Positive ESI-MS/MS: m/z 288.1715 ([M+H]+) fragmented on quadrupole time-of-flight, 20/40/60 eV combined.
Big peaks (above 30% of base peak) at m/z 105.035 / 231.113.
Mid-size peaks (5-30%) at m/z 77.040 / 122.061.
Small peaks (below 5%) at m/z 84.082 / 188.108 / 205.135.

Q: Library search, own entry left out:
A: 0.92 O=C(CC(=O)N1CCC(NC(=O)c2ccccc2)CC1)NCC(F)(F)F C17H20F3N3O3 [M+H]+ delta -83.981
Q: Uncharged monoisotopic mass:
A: 287.1634
Q: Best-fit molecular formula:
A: C16H21N3O2
Q: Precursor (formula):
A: C16H22N3O2+
Q: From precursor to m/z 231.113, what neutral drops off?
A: C3H7N
Q: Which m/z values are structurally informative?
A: 105.035 = benzoyl; 77.040 = phenyl
Q: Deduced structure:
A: O=C(NC1CCN(C(=O)NC2CC2)CC1)c1ccccc1
